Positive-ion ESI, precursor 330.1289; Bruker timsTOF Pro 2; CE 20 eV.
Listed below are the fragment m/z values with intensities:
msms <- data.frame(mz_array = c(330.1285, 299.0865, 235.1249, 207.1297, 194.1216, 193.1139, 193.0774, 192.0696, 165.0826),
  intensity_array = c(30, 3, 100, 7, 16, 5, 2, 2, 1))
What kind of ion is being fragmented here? [M+H]+
Elemental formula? C14H20FN3O3S
Write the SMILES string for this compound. CCCN1CCN(C(=O)CS(=O)(=O)NC)c2cc(F)ccc21
